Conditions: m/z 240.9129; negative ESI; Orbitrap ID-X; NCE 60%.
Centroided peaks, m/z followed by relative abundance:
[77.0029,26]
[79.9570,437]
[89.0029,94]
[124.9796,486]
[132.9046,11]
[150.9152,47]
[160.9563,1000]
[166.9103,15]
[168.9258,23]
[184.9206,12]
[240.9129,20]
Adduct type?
[M-H]-
If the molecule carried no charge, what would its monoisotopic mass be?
241.9207
Which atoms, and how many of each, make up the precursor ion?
C6H3Cl2O4S-
Exercise: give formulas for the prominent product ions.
160.9563 C6H3Cl2O-; 124.9796 C6H2ClO-; 89.0029 C6HO-; 79.9570 O3S-
Interpret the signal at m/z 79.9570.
O3S-
Which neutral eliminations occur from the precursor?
O3S (sulfur trioxide) to 160.9563
Diagnostic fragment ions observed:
79.9570 = SO3 radical anion
So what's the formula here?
C6H4Cl2O4S
Unsaturation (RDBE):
4
Which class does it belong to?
Benzenoids > Benzene and substituted derivatives > Benzenesulfonic acids and derivatives
Predicted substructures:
phenol, sulfonic acid, benzene ring, aryl chloride
In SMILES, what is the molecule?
O=S(=O)(O)c1cc(Cl)cc(Cl)c1O
